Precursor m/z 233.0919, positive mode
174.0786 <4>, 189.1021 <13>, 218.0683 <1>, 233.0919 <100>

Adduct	[M+H]+
Candidate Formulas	C10H14F2N2S (+0.2 ppm), C12H12N2O3 (-0.7 ppm), C9H16ClF3O (+1.9 ppm), C8H16F3O2P (+2.7 ppm), C6H13N6O2P (+3.7 ppm); 8 CHNOPSFCl formulas within 5 ppm
Formula	C12H12N2O3
Fragments	189.1021 C11H13N2O+; 174.0786 C10H10N2O+
Neutral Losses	CO2 (carbon dioxide) to 189.1021
Groups	carboxylic acid, methoxy, benzene ring, pyrazole
Smiles	COc1ccccc1-n1ncc(C(=O)O)c1C
Name	1-(2-methoxyphenyl)-5-methyl-1H-pyrazole-4-carboxylic acid
Instrument	Orbitrap ID-X
Collision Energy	NCE 20%
